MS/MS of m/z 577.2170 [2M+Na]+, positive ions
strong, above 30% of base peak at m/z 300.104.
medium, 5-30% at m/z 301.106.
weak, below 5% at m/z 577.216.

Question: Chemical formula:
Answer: C15H19NO2S
Question: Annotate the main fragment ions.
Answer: 300.104 C15H19NNaO2S+
Question: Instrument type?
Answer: Bruker timsTOF Pro 2
Question: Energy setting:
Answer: 20 eV
Question: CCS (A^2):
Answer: 226.2
